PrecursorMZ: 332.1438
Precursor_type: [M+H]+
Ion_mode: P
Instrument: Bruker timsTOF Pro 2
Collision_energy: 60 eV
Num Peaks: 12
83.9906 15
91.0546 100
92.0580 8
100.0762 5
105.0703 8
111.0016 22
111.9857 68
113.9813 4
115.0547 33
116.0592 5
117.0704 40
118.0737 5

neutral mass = 331.1354
precursor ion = C17H22N3O2S+
fragments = 117.0704 C9H9+, 115.0547 C9H7+, 111.9857 C4H2NOS+, 111.0016 C4H3N2S+, 91.0546 C7H7+
diagnostic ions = 100.0762 = methylene-morpholinium; 91.0546 = benzyl/tropylium
formula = C17H21N3O2S
rdbe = 9
groups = amide; tertiary amine; benzene ring; morpholine; thiazole
smiles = O=C(NC(Cc1ccccc1)CN1CCOCC1)c1cscn1
